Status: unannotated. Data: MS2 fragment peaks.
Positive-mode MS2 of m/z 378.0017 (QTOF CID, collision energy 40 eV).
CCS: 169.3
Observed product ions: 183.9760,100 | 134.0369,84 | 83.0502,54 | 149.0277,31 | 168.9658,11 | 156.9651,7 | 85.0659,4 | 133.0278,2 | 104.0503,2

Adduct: [M+H]+
Neutral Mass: 376.9933
Fragments: 183.9760 C7H7BrN+; 168.9658 C7H6Br+; 149.0277 C5H9O3S+; 134.0369 C8H6O2+; 83.0502 C5H7O+
Formula: C13H16BrNO5S
Smiles: O=C(O)C(NS(=O)(=O)CC1CCOC1)c1ccccc1Br
